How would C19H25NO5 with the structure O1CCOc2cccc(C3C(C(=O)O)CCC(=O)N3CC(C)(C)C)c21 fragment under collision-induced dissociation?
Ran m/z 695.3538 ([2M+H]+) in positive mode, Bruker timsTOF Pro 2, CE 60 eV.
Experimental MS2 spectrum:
mz,intensity
71.0859,4
88.1120,8
175.0761,8
201.0553,64
215.0688,3
217.0856,4
242.0809,4
243.0652,100
304.1911,26
330.1675,12
348.1799,52
CCS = 275.0
